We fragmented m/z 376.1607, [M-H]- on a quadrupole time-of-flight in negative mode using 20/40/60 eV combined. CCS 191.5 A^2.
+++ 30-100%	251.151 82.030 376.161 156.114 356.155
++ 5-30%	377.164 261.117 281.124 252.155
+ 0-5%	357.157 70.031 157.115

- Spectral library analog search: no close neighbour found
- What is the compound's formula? C15H22F3N5O3
- Determine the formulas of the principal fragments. 356.155 C15H20F2N5O3-, 281.124 C10H16F3N4O2-, 261.117 C10H15F2N4O2-, 251.151 C12H19N4O2-, 156.114 C7H14N3O-
- What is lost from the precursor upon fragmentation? FH (hydrogen fluoride) to 356.155
- What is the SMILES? Cc1cc(CN2CCN(C(C)C(=O)NC(=O)NCC(F)(F)F)CC2)no1
